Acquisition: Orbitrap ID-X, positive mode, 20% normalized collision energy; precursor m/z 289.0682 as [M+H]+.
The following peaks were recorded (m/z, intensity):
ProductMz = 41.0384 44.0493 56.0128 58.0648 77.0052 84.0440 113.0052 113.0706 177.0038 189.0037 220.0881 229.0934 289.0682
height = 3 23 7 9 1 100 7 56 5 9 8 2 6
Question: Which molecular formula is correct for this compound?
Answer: C11H16N2O3S2
Question: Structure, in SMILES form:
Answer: CCS(=O)(=O)c1ccc(CNC(=O)N2CCC2)s1
